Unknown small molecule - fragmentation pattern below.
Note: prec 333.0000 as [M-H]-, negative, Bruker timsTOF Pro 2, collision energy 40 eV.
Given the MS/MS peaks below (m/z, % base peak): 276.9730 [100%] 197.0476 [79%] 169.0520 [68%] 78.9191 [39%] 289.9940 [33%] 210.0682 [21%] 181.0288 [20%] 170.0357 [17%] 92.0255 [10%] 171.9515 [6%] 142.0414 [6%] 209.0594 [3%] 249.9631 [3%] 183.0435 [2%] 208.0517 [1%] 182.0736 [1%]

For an [M-H]- ion, the uncharged species has mass 333.0000 + 1.0073 = 334.0073 Da.
The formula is C13H11BrN4O2 (+2.2 ppm, RDBE 10).
Diagnostic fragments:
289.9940 C12H9BrN3O-, loss of isocyanic acid (CHNO)
276.9730 C10H6BrN4O-, loss of C3H4O
210.0682 C12H8N3O-, loss of CH2BrNO
197.0476 C10H5N4O-, loss of C3H5BrO
169.0520 C9H5N4-, loss of C4H5BrO2
92.0255 C4H2N3-, loss of C9H8BrNO2
78.9191 Br-, loss of C13H10N4O2; bromide
Formula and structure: C13H11BrN4O2; CC1Oc2ccc(Nc3ncncc3Br)cc2NC1=O
